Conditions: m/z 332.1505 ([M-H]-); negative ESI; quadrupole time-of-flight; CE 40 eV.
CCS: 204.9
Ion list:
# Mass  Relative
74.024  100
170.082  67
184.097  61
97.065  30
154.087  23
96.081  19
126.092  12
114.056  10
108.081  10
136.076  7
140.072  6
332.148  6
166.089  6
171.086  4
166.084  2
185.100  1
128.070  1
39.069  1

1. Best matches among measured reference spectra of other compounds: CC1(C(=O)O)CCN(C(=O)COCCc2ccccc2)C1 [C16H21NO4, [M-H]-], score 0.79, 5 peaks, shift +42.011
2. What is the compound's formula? C18H23NO5
3. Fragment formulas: 184.097 C9H14NO3-; 170.082 C8H12NO3-; 154.087 C8H12NO2-; 97.065 C6H9O-; 74.024 C2H4NO2-
4. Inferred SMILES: OC(=O)C12CCOCC1CN(C(=O)COCCc1ccccc1)C2
